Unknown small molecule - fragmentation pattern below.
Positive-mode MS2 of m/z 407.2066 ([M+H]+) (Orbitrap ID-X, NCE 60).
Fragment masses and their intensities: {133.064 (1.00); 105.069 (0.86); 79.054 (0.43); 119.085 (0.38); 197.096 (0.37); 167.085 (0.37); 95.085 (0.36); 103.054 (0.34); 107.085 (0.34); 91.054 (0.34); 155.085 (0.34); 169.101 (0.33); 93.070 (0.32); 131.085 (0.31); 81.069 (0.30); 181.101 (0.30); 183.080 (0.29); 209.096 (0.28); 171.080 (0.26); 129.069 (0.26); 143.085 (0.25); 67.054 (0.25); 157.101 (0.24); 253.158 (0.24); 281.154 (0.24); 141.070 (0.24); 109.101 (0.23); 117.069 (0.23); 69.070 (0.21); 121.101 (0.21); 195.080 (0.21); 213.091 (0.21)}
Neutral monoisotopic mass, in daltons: 406.1992
What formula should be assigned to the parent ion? C22H31O7+
Give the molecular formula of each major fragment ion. 133.064 C9H9O+; 119.085 C9H11+; 105.069 C8H9+; 95.085 C7H11+; 79.054 C6H7+
Label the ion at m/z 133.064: C9H9O+
Identify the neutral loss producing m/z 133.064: C13H22O6
Q: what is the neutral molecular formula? C22H30O7
Index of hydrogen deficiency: 8
Classification: Lipids and lipid-like molecules > Prenol lipids
Predicted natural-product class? Terpenoids > Diterpenoids > Kaurane and Phyllocladane diterpenoids
Present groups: ester, ketone, alcohol
Give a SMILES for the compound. C12CCC3C(=C)C(=O)C1(C3O)C1(O)OCC23C(OC(C)=O)CCC(C)(C)C3C1O
Proposed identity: Lasiokaurin
Name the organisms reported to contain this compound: Isodon longitubus, Isodon rugosus, Isodon rubescens, Isodon serra and 8 more
